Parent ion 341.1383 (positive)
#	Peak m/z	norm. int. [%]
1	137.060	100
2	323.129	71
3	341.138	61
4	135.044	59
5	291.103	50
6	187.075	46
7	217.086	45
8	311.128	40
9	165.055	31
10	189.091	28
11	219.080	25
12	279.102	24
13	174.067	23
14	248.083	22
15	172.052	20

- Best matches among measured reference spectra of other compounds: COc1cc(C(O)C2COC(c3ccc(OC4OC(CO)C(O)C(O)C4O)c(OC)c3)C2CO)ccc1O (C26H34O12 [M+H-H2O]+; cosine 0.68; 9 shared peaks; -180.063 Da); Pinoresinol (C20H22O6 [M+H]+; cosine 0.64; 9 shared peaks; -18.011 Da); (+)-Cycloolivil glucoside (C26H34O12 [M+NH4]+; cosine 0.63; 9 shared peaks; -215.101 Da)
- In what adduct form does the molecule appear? [M+H-H2O]+
- Which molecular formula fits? C20H22O6
- Give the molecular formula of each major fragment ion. 323.129 C20H19O4+, 291.103 C19H15O3+, 187.075 C12H11O2+, 137.060 C8H9O2+, 135.044 C8H7O2+
- Annotated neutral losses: H2O (water) to 323.129
- How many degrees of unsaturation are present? 10
- Origin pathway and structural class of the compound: Terpenoids > Sesquiterpenoids > Guaiane sesquiterpenoids
- Chemical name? Deoxypumilin
- Proposed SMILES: C=C1C(=O)OC2C3C(C)=CC(=O)C3=C(C)C(OC(=O)C(C)=CC)C(O)C12
- Which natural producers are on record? Blainvillea acmella
- Instrument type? Orbitrap ID-X
- Energy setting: NCE 20/30/60 merged
